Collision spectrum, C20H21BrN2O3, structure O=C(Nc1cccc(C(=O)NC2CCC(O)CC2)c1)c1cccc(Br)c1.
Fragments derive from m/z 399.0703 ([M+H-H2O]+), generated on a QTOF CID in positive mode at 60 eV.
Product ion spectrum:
strong (>30%): 94.066 119.086 91.055 107.061 93.058 130.066
medium (5-30%): 117.070 104.062
CCS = 188.7
